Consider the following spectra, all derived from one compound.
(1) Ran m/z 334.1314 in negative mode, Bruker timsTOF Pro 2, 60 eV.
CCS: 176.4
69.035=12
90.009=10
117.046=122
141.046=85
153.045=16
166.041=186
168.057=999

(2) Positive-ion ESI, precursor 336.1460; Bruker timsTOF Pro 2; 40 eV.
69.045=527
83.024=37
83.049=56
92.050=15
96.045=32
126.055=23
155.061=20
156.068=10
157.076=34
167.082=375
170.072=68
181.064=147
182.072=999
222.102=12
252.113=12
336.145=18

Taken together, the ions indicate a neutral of 335.1387 from 334.1314 as [M-H]-, 335.1387 from 336.1460 as [M+H]+.
FORMULA: C18H17N5O2
FRAGMENTS: from the [M-H]- precursor, 168.057 C10H6N3-, 166.041 C10H4N3-, 141.046 C9H5N2-, 117.046 C7H5N2-
SMILES: o1nc(C)nc1C1OCCC1CNc1c(C#N)cnc2ccccc12
